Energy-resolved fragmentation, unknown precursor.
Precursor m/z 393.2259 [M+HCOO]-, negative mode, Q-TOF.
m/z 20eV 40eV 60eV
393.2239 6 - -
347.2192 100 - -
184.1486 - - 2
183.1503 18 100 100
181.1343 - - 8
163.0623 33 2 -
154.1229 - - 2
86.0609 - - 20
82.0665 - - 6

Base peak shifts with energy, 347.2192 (C17H27N6O2-) first, then 183.1503 (C10H19N2O-) at the top of the ramp.
FRAGMENTS	347.2192 C17H27N6O2-; 183.1503 C10H19N2O-; 163.0623 C7H7N4O-; 86.0609 C4H8NO-
FORMULA	C17H28N6O2
SMILES	CC(C)C(=O)NCC1CCCN(C(=O)NCCNc2ncccn2)C1
NAME	3-[(2-methylpropanamido)methyl]-N-{2-[(pyrimidin-2-yl)amino]ethyl}piperidine-1-carboxamide
